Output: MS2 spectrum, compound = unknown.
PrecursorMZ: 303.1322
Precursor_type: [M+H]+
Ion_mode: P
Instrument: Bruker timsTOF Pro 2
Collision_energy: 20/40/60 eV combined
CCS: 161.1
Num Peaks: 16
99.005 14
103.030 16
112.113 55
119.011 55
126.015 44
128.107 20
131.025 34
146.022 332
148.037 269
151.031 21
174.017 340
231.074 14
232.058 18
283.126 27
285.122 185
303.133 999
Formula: C14H17F3N2O2
Groups: amide, pyridine, morpholine, trifluoromethyl
Smiles: CC1CN(C(=O)c2ccncc2C(F)(F)F)CC(C)(C)O1
Name: 2,2,6-trimethyl-4-[3-(trifluoromethyl)pyridine-4-carbonyl]morpholine
